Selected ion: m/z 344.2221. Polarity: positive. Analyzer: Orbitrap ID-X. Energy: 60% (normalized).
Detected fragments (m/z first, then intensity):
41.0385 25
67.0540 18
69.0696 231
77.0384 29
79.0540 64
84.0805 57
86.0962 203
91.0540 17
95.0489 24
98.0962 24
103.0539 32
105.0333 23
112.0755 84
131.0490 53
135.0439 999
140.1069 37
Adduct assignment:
[M+H]+
Formulas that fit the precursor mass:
C12H31FN5O3P (-0.1 ppm), C21H29NO3 (+0.2 ppm), C16H30ClN5O (+2.7 ppm); 12 CHNOPSFCl formulas within 5 ppm
Anyone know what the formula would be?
C21H29NO3
Precursor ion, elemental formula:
C21H30NO3+
What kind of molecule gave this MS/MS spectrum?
Organoheterocyclic compounds / Benzodioxoles
NP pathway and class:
Alkaloids; Lysine alkaloids; Piperidine alkaloids
Groups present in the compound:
amide; benzene ring; piperidine
Record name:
Piperoleine B
Molecular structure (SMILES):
O=C(CCCCCCC=Cc1ccc2c(c1)OCO2)N1CCCCC1
Known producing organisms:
Piper nigrum, Piper retrofractum
